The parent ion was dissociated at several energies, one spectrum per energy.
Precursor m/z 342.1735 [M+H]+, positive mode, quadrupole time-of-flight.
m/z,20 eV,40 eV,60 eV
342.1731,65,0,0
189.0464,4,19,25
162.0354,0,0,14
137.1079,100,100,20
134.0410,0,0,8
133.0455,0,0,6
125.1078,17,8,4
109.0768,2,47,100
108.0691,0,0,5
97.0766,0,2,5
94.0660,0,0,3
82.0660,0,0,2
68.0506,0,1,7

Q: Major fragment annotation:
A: 189.0464 C10H6FN2O+, 125.1078 C7H13N2+
Q: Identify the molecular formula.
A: C18H20FN5O
Q: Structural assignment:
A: CCn1nc(C)c(CNC(=O)c2c[nH]nc2-c2ccccc2F)c1C
Q: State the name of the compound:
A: N-[(1-ethyl-3,5-dimethyl-1H-pyrazol-4-yl)methyl]-3-(2-fluorophenyl)-1H-pyrazole-4-carboxamide
